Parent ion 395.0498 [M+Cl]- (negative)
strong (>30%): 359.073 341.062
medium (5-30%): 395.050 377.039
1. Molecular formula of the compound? C14H19BCl2N2O4
2. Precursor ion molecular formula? C14H19BCl3N2O4-
3. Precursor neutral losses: ClH (hydrogen chloride) to 359.073
4. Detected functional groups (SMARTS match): amide, benzene ring, aryl chloride
5. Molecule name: Ixazomib
6. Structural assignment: c1(Cl)ccc(Cl)c(C(=O)NCC(=O)NC(CC(C)C)B(O)O)c1
7. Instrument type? Orbitrap ID-X
8. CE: 15% (normalized)
